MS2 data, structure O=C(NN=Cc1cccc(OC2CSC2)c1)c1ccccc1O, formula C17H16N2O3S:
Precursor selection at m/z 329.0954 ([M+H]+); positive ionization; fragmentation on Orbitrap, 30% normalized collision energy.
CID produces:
strong (>30%): 73.0104 [C3H5S+]
medium (5-30%): 44.9792 [CHS+] 121.0281 [C7H5O2+] 192.0475 [C10H10NOS+] 209.0742 [C10H13N2OS+] 329.0945 [C17H17N2O3S+]
weak (<5%): 120.0441 [C7H6NO+] 146.0597 [C9H8NO+] 175.0864 [C10H11N2O+] 177.0366 [C10H9OS+]
